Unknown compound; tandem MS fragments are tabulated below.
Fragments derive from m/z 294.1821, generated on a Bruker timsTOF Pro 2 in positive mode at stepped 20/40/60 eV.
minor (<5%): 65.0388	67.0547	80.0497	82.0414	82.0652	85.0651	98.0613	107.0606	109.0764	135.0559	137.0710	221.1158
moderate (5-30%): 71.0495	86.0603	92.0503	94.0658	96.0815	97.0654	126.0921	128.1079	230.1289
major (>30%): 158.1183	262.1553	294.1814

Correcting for [M+H]+, the parent compound comes out at 294.1821 - 1.0073 = 293.1748 Da.
Accurate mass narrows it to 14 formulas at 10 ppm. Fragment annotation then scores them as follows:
C8H23N9OS +0.7 ppm, 89%
C15H23N3O3 +3.0 ppm, 96%
C9H24N7O2P +6.5 ppm, 92%
C8H20FN9O2 +8.3 ppm, 89%
Fragment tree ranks C15H23N3O3 first (+3.0 ppm, RDBE 6).
Explaining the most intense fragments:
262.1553 C14H20N3O2+, loss of methanol (CH4O)
158.1183 C8H16NO2+, loss of C7H8N2O
126.0921 C7H12NO+, loss of C8H12N2O2
94.0658 C6H8N+, loss of C9H16N2O3
86.0603 C4H8NO+, loss of C11H16N2O2
All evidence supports C15H23N3O3 with the connectivity COCC1CC(OC)CN1CC(=O)NCc1cccnc1.
